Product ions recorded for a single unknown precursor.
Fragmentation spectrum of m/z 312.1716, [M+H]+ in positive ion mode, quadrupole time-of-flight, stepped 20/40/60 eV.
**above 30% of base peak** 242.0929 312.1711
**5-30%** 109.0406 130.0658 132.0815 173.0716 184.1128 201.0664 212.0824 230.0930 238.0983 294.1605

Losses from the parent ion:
H2O (water) to 294.1605
Formula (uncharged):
C18H21N3O2
Notes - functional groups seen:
amide, methoxy, benzene ring, pyrimidine
Structure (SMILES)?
CCCC1CCc2ccccc2N1C(=O)c1cc(OC)ncn1
